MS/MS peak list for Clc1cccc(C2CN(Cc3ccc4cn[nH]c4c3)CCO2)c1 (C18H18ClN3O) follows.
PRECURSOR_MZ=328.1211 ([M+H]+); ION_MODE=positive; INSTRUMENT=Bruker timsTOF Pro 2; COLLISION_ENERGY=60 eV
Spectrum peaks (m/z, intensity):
≤ 5 %: m/z 102.047 / 105.045
5–30 %: m/z 77.039 / 103.055 / 104.050
> 30 %: m/z 131.061
